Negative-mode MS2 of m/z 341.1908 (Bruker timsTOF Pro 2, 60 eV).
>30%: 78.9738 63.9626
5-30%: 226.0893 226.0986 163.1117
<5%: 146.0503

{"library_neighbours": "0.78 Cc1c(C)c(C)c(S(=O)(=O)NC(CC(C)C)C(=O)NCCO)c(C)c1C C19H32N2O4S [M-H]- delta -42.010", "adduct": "[M-H]-", "formula": "C17H30N2O3S", "precursor_ion": "C17H29N2O3S-", "rdbe": "4", "smiles": "Cc1c(C)c(C)c(S(=O)(=O)NCC(C)(O)CN(C)C)c(C)c1C"}
